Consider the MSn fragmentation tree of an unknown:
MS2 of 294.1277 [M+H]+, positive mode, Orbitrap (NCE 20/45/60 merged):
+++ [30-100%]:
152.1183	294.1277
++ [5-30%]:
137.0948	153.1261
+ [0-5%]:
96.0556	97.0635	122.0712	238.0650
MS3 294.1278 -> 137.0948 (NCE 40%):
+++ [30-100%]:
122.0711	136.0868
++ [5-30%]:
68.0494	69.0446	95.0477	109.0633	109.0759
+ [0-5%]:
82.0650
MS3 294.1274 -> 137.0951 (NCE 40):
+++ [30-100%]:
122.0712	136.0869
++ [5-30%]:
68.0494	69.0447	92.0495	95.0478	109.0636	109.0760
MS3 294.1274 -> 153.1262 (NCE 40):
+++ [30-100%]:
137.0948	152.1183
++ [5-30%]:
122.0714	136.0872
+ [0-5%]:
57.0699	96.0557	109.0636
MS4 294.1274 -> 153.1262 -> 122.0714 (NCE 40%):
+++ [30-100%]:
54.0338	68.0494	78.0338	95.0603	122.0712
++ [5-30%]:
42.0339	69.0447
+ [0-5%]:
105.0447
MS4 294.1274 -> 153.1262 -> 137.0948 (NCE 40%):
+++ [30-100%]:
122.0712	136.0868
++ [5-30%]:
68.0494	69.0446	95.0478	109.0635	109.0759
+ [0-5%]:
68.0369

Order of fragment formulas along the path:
C14H20N3O2S+ -(C7H9O2S)-> C7H11N3+
C14H20N3O2S+ -(C7H9O2S)-> C7H11N3+
C14H20N3O2S+ -(C6H5O2S)-> C8H15N3+ -(C2H7)-> C6H8N3+
C14H20N3O2S+ -(C6H5O2S)-> C8H15N3+ -(CH4)-> C7H11N3+
1. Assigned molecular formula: C14H19N3O2S
2. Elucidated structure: c1(C(C)(C)C)cc(NS(=O)(=O)c2ccccc2)n(C)n1
